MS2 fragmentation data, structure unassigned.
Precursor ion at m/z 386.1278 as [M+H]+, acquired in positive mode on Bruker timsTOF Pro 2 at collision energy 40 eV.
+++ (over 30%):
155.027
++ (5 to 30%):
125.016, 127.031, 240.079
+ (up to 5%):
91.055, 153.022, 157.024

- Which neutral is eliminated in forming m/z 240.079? C8H6N2O
- Which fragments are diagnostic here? 125.016 = chlorobenzyl; 91.055 = benzyl/tropylium
- Candidate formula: C20H20ClN3O3
- Compound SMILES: COc1cccc(Cl)c1CN1CCOCC1c1nc(-c2ccccc2)no1
